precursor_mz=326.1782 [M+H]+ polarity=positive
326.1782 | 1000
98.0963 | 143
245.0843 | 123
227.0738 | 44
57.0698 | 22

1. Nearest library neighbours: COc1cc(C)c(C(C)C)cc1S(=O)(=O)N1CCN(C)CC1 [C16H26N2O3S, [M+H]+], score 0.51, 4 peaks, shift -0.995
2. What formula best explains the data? C17H27NO3S
3. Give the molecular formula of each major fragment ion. 227.0738 C11H15O3S+; 98.0963 C6H12N+
4. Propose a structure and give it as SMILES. COc1ccc(S(=O)(=O)N2CCCCCC2)cc1C(C)(C)C
5. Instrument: Orbitrap ID-X
6. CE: NCE 20%
